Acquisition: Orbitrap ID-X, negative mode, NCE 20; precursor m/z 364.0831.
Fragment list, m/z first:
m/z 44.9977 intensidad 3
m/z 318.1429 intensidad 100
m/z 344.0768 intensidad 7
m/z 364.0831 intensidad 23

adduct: [M-H]-
formula: C15H18F3NO4S
